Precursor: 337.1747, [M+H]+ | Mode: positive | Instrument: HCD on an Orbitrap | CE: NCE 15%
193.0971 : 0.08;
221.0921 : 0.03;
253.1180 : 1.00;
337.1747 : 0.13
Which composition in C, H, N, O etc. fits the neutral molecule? C17H24N2O5
Sum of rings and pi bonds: 7
What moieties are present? ester, amide, methoxy, pyridine
Best-matching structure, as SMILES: COC(=O)C(NC(=O)c1ccnc(OC2CCOCC2)c1)C(C)C
